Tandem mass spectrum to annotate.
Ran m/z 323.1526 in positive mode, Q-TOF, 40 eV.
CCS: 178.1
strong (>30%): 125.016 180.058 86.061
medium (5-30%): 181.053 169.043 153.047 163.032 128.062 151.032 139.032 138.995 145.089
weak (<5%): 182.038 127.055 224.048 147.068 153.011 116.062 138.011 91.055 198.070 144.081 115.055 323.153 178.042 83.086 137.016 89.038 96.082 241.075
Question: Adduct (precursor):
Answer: [M+H]+
Question: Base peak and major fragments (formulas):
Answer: 181.053 C9H10ClN2+; 180.058 C10H11ClN+; 169.043 C9H10ClO+; 125.016 C7H6Cl+; 86.061 C4H8NO+
Question: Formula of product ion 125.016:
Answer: C7H6Cl+
Question: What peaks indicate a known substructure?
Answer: 125.016 = chlorobenzyl
Question: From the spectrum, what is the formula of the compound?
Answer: C17H23ClN2O2
Question: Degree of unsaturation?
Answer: 7
Question: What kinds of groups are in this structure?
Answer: alcohol; urea; benzene ring; pyrrolidine; aryl chloride
Question: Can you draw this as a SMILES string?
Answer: CC1(C)CC(NC(=O)N2CCC(O)C2c2ccc(Cl)cc2)C1
